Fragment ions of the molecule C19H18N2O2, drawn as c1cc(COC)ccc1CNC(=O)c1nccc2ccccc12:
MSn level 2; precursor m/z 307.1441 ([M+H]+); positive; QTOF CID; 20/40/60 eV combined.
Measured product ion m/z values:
77.039 0.05
91.055 0.27
103.055 0.11
105.071 0.24
119.050 0.17
135.082 1.00
CCS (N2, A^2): 177.2
